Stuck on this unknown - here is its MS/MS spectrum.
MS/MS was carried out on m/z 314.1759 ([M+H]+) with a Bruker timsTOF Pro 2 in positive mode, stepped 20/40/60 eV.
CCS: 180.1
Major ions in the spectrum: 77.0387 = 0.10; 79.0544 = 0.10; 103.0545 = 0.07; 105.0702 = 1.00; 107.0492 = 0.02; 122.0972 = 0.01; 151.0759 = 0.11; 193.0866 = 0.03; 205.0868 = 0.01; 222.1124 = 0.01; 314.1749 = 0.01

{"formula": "C19H23NO3", "smiles": "COc1ccc(CCC(=O)NCc2ccc(C)cc2)cc1OC", "name": "3-(3,4-dimethoxyphenyl)-N-[(4-methylphenyl)methyl]propanamide"}
